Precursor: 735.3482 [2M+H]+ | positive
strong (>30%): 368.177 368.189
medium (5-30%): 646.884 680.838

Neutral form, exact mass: 367.1696. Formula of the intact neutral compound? C21H22FN3O2. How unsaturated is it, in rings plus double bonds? 12. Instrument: Bruker timsTOF Pro 2. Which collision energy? 40 eV. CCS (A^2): 264.5.
